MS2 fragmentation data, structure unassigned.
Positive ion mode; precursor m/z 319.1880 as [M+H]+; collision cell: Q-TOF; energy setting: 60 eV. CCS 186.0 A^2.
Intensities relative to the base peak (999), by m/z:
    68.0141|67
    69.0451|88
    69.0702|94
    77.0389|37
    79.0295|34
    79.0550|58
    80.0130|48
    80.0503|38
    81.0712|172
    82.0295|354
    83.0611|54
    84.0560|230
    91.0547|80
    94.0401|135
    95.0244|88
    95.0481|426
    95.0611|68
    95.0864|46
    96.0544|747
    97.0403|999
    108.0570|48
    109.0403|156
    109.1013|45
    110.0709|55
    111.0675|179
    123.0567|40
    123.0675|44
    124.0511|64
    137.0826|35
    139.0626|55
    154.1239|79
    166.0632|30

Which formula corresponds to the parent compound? C15H22N6O2. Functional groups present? amide. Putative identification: N-(2-cyclohexylethyl)-1-[(5-methyl-1,2,4-oxadiazol-3-yl)methyl]-1H-1,2,3-triazole-4-carboxamide. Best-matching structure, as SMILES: Cc1nc(Cn2cc(C(=O)NCCC3CCCCC3)nn2)no1.
